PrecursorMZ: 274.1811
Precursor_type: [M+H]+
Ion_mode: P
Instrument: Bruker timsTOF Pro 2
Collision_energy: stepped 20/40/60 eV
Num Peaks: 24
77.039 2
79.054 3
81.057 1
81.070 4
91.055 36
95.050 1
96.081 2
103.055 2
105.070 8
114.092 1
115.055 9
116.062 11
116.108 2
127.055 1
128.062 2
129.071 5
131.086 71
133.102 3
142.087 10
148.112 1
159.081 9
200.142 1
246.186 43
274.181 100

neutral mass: 273.1729
precursor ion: C17H24NO2+
fragments: 246.186 C16H24NO+; 159.081 C11H11O+; 142.087 C7H12NO2+; 131.086 C10H11+; 116.062 C9H8+; 115.055 C9H7+; 105.070 C8H9+; 91.055 C7H7+
neutral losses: CO (carbon monoxide) to 246.186
formula: C17H23NO2
rdbe: 7
groups: amide; alcohol; benzene ring; pyrrolidine
smiles: C1C(C)C(CO)CN1C(=O)C1(c2ccccc2C)CC1
